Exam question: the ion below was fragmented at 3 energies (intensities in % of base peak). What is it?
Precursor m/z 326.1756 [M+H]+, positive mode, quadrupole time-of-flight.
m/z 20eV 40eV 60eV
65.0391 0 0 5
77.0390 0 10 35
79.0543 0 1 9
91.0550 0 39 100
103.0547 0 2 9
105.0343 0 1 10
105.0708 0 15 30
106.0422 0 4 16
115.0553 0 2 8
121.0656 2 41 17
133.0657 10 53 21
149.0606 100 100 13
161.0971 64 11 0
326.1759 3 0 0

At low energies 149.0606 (C9H9O2+) dominates the spectrum; 91.0550 (C7H7+) does so at high energies.
- Which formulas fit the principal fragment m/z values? 161.0971 C11H13O+; 149.0606 C9H9O2+; 133.0657 C9H9O+; 121.0656 C8H9O+; 106.0422 C7H6O+; 105.0708 C8H9+; 105.0343 C7H5O+; 91.0550 C7H7+
- Assigned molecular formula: C20H23NO3
- Structure, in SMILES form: CCOc1cccc(C2CC2NC(=O)c2ccc(C)c(OC)c2)c1
- Which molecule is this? N-[2-(3-ethoxyphenyl)cyclopropyl]-3-methoxy-4-methylbenzamide
